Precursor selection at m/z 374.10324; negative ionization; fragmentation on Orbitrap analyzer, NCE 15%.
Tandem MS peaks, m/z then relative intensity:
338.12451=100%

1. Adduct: [M+Cl]-
2. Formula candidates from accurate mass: C10H23ClN7O2P (-0.3 ppm), C10H22F4N3O3P (+1.0 ppm), C17H17N5O3 (+2.1 ppm); 23 CHNOPSFCl formulas within 5 ppm
3. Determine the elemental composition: C17H17N5O3
4. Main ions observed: 338.12451 C17H16N5O3-
5. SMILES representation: CCOc1nccn2c(CNC(=O)c3ccc(C(C)=O)cc3)nnc12
